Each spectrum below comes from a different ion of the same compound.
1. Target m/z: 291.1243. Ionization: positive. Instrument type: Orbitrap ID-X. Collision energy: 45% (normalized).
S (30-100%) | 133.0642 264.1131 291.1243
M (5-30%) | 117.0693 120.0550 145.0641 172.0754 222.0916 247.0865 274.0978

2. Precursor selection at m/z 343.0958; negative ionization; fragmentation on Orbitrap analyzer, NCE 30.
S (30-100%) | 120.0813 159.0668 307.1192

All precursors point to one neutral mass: 308.1276 from 291.1243 as [M+H-H2O]+, 308.1264 from 343.0958 as [M+Cl]-.
{"formula": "C17H16N4O2", "fragments": "from the [M+H-H2O]+ precursor, 274.0978 C17H12N3O+, 264.1131 C16H14N3O+, 145.0641 C10H9O+, 133.0642 C9H9O+, 117.0693 C9H9+", "smiles": "OC(CNc1ncnc2ncccc12)c1ccc2c(c1)CCO2"}
